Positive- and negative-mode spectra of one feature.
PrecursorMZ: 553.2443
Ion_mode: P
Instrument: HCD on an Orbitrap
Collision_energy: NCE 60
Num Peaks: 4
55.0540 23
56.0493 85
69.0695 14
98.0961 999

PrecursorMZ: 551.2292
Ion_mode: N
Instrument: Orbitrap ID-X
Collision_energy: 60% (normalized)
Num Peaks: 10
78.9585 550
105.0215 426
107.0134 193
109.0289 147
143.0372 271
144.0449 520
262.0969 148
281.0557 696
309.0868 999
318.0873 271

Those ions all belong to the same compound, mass 552.2370 from 553.2443 as [M+H]+, 552.2365 from 551.2292 as [M-H]-.
formula	C32H32N4O5
fragments	from the [M+H]+ precursor, 98.0961 C6H12N+, 56.0493 C3H6N+
smiles	Cc1ccc(NC(=O)c2ccc3c(c2)OCCO3)cc1NC(=O)c1ccc2nc(OCCN3CCCC3)ccc2c1
